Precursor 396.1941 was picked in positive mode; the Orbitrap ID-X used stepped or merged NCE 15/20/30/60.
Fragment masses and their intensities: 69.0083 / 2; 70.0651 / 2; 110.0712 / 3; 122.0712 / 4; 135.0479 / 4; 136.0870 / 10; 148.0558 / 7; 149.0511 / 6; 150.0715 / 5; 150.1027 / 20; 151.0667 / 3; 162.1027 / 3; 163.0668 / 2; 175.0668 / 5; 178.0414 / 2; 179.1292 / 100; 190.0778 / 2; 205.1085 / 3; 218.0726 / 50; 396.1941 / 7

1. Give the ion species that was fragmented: [M+H]+
2. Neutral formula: C20H22FN7O
3. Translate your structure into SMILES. Cc1cc(NC(=O)N2CCCC(c3ccnc(N)n3)C2)nn1-c1cccc(F)c1
